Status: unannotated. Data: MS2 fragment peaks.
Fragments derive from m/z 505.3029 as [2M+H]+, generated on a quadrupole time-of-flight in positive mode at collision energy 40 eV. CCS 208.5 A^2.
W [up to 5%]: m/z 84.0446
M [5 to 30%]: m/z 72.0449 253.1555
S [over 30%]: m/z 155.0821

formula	C13H20N2O3
smiles	CC1(C2CC2)COCCN1C(=O)C1CCC(=O)N1
name	(5S)-5-(3-cyclopropyl-3-methylmorpholine-4-carbonyl)pyrrolidin-2-one
